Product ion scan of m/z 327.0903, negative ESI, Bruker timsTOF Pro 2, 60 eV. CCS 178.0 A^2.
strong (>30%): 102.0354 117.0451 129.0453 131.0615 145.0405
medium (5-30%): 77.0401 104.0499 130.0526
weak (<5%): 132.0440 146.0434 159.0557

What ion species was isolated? [M-H]-. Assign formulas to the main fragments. 145.0405 C8H5N2O-; 131.0615 C8H7N2-; 130.0526 C8H6N2-; 117.0451 C7H5N2-. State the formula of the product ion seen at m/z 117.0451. C7H5N2-. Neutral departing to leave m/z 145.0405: C8H10N2OS. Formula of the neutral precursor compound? C16H16N4O2S. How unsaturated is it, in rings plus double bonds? 11. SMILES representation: Cc1nc(CNC(=O)Cn2c(=O)cnc3ccccc32)sc1C. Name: N-[(4,5-dimethyl-1,3-thiazol-2-yl)methyl]-2-(2-oxo-1,2-dihydroquinoxalin-1-yl)acetamide.
